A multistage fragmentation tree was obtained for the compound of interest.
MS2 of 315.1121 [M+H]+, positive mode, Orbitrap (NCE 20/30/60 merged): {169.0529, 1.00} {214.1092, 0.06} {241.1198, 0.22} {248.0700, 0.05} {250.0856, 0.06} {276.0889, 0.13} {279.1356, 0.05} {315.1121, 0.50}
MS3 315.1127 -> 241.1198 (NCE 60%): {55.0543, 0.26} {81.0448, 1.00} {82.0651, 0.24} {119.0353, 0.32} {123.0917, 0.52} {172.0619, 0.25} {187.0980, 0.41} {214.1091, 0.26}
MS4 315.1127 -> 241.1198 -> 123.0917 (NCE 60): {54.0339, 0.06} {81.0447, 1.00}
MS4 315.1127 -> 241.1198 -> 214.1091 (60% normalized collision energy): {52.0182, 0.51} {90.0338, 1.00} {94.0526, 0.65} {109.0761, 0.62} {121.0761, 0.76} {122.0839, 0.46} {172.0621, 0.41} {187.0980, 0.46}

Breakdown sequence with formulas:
C15H16ClN6+ -(C3H3Cl)-> C12H13N6+ -(C5H2N4)-> C7H11N2+
C15H16ClN6+ -(C3H3Cl)-> C12H13N6+ -(CHN)-> C11H12N5+
- Elemental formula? C15H15ClN6
- Class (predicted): Organonitrogen compounds / Amines
- Write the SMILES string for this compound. C#CCN(C)c1c(C#N)cnn1-c1nn2c(c1Cl)CCCC2
- What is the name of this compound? Pyraclonil
